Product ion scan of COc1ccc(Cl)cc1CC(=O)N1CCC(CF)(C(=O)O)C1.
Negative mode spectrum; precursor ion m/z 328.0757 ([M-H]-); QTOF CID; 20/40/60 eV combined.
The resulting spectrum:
mass = [140.003,146.063,166.990,232.053,249.056,264.080,308.069,328.076];
int = [11,4,35,20,31,100,7,3];
